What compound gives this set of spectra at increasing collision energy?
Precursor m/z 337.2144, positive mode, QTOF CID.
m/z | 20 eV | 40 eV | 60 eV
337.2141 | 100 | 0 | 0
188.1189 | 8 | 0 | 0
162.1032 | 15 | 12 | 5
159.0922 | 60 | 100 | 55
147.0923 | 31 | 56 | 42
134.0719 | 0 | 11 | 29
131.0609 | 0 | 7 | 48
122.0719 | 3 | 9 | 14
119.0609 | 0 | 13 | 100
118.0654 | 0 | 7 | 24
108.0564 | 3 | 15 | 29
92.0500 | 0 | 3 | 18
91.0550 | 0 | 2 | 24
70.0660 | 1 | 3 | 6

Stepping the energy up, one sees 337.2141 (C19H25N6+) lose its lead to 119.0609 (C7H7N2+).
PRECURSOR_TYPE:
[M+H]+
Exercise: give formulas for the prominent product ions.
162.1032 C9H12N3+, 159.0922 C10H11N2+, 147.0923 C9H11N2+, 134.0719 C7H8N3+, 131.0609 C8H7N2+, 122.0719 C6H8N3+, 119.0609 C7H7N2+, 108.0564 C5H6N3+
Elemental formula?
C19H24N6
Structure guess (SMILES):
CCn1c(CNC2CCN(c3ncccn3)CC2)nc2ccccc21
